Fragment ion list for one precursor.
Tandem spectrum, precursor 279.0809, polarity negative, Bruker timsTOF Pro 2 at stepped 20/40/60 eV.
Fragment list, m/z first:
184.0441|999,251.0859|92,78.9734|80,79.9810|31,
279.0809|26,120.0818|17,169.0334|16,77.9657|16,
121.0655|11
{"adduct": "[M-H]-", "formula": "C13H16N2O3S", "smiles": "CCc1ccccc1S(=O)(=O)NCCc1cnoc1"}
